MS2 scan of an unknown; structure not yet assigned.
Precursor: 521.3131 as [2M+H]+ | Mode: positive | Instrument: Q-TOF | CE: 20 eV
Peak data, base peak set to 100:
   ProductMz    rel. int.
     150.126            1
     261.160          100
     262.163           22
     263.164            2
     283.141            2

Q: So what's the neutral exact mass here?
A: 260.1525
Q: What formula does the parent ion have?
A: C30H41N4O4+
Q: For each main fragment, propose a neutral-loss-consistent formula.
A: 261.160 C15H21N2O2+
Q: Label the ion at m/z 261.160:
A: C15H21N2O2+
Q: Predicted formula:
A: C15H20N2O2
Q: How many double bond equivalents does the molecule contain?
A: 7
Q: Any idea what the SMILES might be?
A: CCC(CNC(=O)C1CCC(=O)N1)c1ccccc1
